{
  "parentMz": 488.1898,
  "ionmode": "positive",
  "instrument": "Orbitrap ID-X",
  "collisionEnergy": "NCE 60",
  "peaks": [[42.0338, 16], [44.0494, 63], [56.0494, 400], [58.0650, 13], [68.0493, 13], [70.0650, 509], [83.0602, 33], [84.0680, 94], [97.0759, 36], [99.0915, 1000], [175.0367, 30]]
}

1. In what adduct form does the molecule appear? [M+H]+
2. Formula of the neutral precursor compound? C24H24F3N5O3
3. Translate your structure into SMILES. Cc1cc(-c2nc(CN3CCNCC3)no2)cc2c1C(=O)N(Cc1ccc(OC(F)(F)F)cc1)C2
